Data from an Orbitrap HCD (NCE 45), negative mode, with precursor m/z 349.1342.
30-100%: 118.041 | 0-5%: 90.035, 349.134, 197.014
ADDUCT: [M-H]-
NEUTRAL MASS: 350.1413
PRECURSOR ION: C16H21N4O3S-
FRAGMENTS: 118.041 C6H4N3-
FORMULA: C16H22N4O3S
RDBE: 8
GROUPS: amide; sulfonamide; benzene ring
SMILES: O=C(CC1CCCCC1(C)C)NS(=O)(=O)c1ccc2n[nH]nc2c1
